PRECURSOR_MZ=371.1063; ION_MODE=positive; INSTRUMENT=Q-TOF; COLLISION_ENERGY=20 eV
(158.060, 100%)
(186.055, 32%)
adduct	[M+H]+
candidate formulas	C19H18N2O4S (+0.8 ppm), C11H22N4O6S2 (+2.6 ppm), C15H25F2O2PS2 (-3.1 ppm); 138 CHNOPSFCl formulas within 10 ppm
formula	C19H18N2O4S
precursor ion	C19H19N2O4S+
smiles	C=C1c2ccccc2C(=O)N1CC(=O)Nc1ccc(S(=O)(=O)CC)cc1
